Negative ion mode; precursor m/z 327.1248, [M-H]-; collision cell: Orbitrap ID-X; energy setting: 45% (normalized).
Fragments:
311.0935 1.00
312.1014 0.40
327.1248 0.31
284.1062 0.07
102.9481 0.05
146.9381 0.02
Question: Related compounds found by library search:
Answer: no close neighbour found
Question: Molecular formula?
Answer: C20H16N4O
Question: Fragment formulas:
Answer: 312.1014 C19H12N4O-, 311.0935 C19H11N4O-
Question: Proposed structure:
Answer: COc1cccc(Nc2cc(C)c(C#N)c3nc4ccccc4n23)c1
